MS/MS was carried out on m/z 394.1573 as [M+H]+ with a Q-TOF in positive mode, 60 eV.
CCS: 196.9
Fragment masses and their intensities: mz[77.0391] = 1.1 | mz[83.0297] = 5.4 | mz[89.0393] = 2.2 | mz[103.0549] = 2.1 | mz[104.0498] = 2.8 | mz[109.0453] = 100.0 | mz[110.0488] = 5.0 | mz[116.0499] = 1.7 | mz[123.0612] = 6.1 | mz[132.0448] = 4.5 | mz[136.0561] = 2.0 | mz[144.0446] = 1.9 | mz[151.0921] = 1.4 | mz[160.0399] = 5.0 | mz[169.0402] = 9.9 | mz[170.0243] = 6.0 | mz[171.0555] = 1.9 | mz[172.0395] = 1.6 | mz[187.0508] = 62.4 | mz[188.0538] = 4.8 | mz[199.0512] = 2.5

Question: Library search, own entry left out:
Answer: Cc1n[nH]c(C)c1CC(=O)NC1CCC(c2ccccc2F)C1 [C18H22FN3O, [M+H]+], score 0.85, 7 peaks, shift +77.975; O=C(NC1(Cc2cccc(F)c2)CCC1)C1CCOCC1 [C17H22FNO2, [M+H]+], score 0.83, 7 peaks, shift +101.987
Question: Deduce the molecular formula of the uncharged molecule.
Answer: C22H20FN3O3
Question: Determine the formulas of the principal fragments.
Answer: 187.0508 C10H7N2O2+, 169.0402 C10H5N2O+, 109.0453 C7H6F+
Question: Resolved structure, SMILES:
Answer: CC(C)C(NC(=O)Cn1cnc2c(oc3ccccc32)c1=O)c1ccc(F)cc1
